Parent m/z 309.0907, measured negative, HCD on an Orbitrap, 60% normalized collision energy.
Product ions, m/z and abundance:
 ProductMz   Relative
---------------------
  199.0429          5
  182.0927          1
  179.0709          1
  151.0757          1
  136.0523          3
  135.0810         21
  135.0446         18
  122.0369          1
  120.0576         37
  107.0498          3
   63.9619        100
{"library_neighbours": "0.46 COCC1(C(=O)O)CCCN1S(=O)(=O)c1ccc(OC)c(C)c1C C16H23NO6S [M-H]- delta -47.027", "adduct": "[M-H]-", "neutral_mass": "310.0987", "formula": "C14H18N2O4S", "precursor_ion": "C14H17N2O4S-", "smiles": "COc1c(C)cc(C)cc1S(=O)(=O)Nc1c(C)noc1C"}
